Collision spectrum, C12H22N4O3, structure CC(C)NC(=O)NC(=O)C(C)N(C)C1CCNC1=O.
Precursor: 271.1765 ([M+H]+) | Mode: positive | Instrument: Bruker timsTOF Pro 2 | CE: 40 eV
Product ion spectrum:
Dominant [over 30%] at m/z 141.1023 [C7H13N2O+].
Intermediate [5 to 30%] at m/z 84.0815 [C5H10N+] 113.1072 [C6H13N2+] 124.0760 [C7H10NO+].
Minor [up to 5%] at m/z 70.0642 [C4H8N+] 113.0704 [C5H9N2O+].
